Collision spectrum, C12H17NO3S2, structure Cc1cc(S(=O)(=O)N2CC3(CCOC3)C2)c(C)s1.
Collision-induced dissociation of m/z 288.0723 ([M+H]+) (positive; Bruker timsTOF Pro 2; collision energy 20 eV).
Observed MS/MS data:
strong (>30%): 174.9887 [C6H7O2S2+]
medium (5-30%): 97.0656 [C6H9O+] 111.0268 [C6H7S+] 127.0217 288.0729 [C12H18NO3S2+]
weak (<5%): 96.0815 [C6H10N+] 112.0762 [C6H10NO+] 204.0152 [C7H10NO2S2+]
Ion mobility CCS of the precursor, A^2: 163.1
